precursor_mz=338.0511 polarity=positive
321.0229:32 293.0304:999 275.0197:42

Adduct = [M+H]+
Neutral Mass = 337.0441
Candidate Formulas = C12H11ClF3N3O3 (-0.8 ppm), C7H17ClFN5O3S2 (-2.1 ppm), C21H5F2N3 (-3.9 ppm), C15H13ClFN3OS (-4.1 ppm), C10H13ClFN5O3S (+7.9 ppm); 99 CHNOPSFCl formulas within 10 ppm
Formula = C12H11ClF3N3O3
Precursor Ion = C12H12ClF3N3O3+
Fragments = 321.0229 C12H9ClF3N2O3+; 293.0304 C11H9ClF3N2O2+; 275.0197 C11H7ClF3N2O+
Groups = amide, pyridine, trifluoromethyl, aryl chloride
Smiles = NC(=O)C1(NC(=O)c2ncc(C(F)(F)F)cc2Cl)CCOC1
Name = N-(3-carbamoyloxolan-3-yl)-3-chloro-5-(trifluoromethyl)pyridine-2-carboxamide
Instrument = Bruker timsTOF Pro 2
Collision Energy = 20 eV
Ccs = 235.0
